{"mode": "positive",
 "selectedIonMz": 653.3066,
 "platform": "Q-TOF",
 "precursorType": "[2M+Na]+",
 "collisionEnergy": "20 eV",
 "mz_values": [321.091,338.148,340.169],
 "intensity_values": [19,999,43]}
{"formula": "C17H21N3O3", "fragments": "338.148 C17H21N3NaO3+"}
